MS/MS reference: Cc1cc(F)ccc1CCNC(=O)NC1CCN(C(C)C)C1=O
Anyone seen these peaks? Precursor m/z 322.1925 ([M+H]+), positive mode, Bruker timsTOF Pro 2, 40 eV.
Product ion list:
30-100%: 72.0813 [C4H10N+] 143.1183 [C7H15N2O+]. 5-30%: 99.0559 [C4H7N2O+] 137.0769 [C9H10F+] 169.0981 [C8H13N2O2+]. 0-5%: 84.0451 [C4H6NO+] 125.1080 [C7H13N2+] 141.1031 [C7H13N2O+].
